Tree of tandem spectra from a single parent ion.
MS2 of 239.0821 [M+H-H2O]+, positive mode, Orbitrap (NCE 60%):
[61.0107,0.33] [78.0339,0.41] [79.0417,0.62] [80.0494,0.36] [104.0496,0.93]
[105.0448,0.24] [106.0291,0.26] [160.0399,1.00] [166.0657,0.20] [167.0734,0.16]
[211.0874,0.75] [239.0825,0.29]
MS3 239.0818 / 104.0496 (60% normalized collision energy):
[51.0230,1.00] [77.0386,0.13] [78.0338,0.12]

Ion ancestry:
C14H11N2O2+, minus C7H5NO2 gives C7H6N+
- Top-ranked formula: C14H12N2O3
- Write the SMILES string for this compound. Cc1cccc(C(=O)O)c1NC(=O)c1ccncc1
